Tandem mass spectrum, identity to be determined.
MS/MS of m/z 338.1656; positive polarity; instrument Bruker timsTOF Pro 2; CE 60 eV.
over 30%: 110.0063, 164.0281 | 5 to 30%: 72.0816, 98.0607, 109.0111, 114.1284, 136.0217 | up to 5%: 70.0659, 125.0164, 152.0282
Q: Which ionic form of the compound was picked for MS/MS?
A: [M+H]+
Q: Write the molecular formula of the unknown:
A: C15H23N5O2S
Q: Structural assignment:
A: CC(C)N(CC(C)(C)O)C(=O)NCc1nc(-c2cccs2)n[nH]1
